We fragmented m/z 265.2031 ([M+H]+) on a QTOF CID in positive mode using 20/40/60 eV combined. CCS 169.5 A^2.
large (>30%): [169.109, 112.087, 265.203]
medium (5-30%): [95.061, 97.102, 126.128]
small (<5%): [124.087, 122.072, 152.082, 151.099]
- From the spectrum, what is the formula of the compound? C14H24N4O
- Proposed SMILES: Cc1n[nH]c(C)c1NC(=O)CNC1CCCC1(C)C
